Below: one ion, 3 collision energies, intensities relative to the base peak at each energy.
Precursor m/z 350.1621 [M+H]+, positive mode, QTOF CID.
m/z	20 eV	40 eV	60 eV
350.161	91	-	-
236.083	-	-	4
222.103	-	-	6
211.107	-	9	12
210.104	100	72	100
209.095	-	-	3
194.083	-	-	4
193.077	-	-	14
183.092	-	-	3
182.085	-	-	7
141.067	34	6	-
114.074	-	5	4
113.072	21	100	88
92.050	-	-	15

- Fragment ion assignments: 210.104 C13H12N3+; 193.077 C13H9N2+; 141.067 C6H9N2O2+; 113.072 C5H9N2O+; 92.050 C6H6N+
- So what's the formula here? C19H19N5O2
- Write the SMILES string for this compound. O=C(CN1CCCNC1=O)Nc1cccc(-c2nc3ccccc3[nH]2)c1
